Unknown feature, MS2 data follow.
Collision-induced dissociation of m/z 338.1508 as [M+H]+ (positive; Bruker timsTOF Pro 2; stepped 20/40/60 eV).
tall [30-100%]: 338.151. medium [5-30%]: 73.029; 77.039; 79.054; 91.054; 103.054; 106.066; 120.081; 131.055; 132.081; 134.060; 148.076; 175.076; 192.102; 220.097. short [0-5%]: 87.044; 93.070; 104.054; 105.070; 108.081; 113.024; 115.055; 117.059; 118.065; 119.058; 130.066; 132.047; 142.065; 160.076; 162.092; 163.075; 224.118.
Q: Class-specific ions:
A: 91.054 = benzyl/tropylium; 77.039 = phenyl
Q: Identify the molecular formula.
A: C19H19N3O3
Q: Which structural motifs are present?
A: amide; benzene ring; imidazole
Q: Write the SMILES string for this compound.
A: c1ccc2ncn(Cc3cccc(NC(=O)C4COCCO4)c3)c2c1
